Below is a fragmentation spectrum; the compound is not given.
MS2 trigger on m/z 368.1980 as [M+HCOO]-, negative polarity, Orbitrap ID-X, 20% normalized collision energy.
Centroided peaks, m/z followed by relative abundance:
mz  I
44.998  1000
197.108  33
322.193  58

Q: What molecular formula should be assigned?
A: C20H25N3O
Q: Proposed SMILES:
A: c1ccnc(CCc2cccc(NC(=O)NC3CCCCC3)c2)c1
Q: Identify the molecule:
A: N-cyclohexyl-N'-{3-[2-(2-pyridinyl)ethyl]phenyl}urea
